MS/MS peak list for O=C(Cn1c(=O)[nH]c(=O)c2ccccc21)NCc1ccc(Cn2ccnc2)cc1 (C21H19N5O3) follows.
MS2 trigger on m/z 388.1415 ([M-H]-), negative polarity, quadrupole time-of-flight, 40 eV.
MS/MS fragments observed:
# low [0-5%]
77.039 [C6H5-]; 120.045; 345.135
# mid [5-30%]
132.046 [C8H6NO-]; 147.056 [C8H7N2O-]; 173.035 [C9H5N2O2-]; 199.041; 201.031 [C10H5N2O3-]; 277.099; 317.142; 370.133 [C21H16N5O2-]
# high [30-100%]
145.041 [C8H5N2O-]; 161.036 [C8H5N2O2-]; 175.051 [C9H7N2O2-]
Collision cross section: 202.8
